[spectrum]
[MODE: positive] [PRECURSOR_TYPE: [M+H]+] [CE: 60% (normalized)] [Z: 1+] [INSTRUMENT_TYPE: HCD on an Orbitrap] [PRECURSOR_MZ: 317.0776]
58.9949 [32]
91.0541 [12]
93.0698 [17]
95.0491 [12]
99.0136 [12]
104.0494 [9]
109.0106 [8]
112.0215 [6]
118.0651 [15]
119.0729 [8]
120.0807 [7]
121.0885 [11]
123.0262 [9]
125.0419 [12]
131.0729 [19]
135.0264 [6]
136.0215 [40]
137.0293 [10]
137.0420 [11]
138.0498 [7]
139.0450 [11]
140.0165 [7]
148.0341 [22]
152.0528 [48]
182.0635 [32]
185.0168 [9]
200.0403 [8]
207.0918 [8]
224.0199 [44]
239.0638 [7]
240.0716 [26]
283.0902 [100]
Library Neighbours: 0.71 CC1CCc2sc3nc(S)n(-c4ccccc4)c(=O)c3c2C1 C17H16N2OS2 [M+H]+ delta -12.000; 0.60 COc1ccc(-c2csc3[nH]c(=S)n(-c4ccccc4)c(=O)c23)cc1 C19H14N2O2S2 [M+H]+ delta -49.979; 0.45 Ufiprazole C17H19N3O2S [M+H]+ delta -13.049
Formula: C16H16N2OS2
Fragments: 224.0199 C10H10NOS2+
Groups: benzene ring, thiophene, pyrimidine
Smiles: CC(C)Cc1csc2[nH]c(=S)n(-c3ccccc3)c(=O)c12
Name: 5-isobutyl-3-phenyl-2-thioxo-2,3-dihydrothieno[2,3-d]pyrimidin-4(1H)-one
